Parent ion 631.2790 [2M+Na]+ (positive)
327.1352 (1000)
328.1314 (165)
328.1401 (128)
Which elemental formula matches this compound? C14H17FN6O. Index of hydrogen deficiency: 9. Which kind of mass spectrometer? Bruker timsTOF Pro 2. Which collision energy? 20 eV. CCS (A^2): 250.4.
